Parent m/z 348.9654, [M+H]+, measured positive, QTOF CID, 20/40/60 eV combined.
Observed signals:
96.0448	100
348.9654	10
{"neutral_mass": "347.9580", "formula": "C11H10BrFN2O3S", "smiles": "Cc1cnc(CNS(=O)(=O)c2ccc(Br)cc2F)o1", "name": "4-bromo-2-fluoro-N-[(5-methyl-1,3-oxazol-2-yl)methyl]benzene-1-sulfonamide"}
